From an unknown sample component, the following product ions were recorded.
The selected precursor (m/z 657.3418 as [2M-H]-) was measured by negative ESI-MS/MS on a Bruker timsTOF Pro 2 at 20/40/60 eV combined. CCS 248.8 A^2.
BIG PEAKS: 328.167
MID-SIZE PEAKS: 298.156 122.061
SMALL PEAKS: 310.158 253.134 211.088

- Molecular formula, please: C18H23N3O3
- Proposed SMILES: Cc1ccc(O)c(NC(=O)C2CCOC2c2cnn(C(C)C)c2)c1
